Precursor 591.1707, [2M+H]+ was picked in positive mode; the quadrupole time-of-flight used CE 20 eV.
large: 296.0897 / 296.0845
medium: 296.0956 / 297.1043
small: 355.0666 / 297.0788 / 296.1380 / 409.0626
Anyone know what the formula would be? C15H12F3NO2
State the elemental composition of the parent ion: C30H25F6N2O4+
What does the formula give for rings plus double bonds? 9
